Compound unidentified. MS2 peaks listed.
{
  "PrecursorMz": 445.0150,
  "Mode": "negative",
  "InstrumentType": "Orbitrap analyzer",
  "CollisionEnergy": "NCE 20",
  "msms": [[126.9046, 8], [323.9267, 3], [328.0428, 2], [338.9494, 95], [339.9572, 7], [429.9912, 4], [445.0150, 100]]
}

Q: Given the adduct [M-H]-, what is the neutral mass? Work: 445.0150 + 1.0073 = 446.0223 Da.
Elemental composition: C18H15IN4O2, -3.8 ppm, RDBE 13.
Fragment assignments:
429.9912 C17H11IN4O2-, loss of a methyl radical (CH3)
339.9572 C11H7IN3O2-, loss of C7H7N
338.9494 C11H6IN3O2-, loss of C7H8N
323.9267 C10H3IN3O2-, loss of C8H11N
126.9046 I-, loss of C18H14N4O2; iodide
Candidate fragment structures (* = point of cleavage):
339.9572 *n1c(=O)[nH]c2cnc3cc(I)c(OC)cc3c21
338.9494 *n1c(=O)[nH]c2cnc3cc(I)c(OC)cc3c21
323.9267 *Oc1cc2c(cc1I)ncc1[nH]c(=O)n(*)c12
Identified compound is (R)-7-iodo-8-methoxy-1-(1-(pyridin-2-yl)ethyl)-1H-imidazo[4,5-c]quinolin-2(3H)-one; C18H15IN4O2; c1cccc(C(C)n2c(=O)[nH]c3cnc4cc(I)c(OC)cc4c32)n1
Be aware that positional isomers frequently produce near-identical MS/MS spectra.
